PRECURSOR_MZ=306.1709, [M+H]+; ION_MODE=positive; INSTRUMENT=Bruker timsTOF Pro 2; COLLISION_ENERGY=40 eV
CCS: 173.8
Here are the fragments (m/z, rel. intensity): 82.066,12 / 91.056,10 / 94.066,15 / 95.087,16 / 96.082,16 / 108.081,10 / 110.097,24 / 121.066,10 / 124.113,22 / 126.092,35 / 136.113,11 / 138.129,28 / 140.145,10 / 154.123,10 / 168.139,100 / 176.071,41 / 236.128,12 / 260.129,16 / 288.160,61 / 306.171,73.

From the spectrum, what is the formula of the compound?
C17H23NO4
Elucidated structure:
CC1(C)CN(CCOc2cccc(C(=O)O)c2)C2COCC21
